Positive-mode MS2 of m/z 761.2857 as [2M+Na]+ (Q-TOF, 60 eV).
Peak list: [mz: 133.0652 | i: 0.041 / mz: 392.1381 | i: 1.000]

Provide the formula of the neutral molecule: C23H19N3O2
Annotation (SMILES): Cc1cccc(C(=O)Nc2ccccc2-c2nc3ccccc3nc2O)c1C
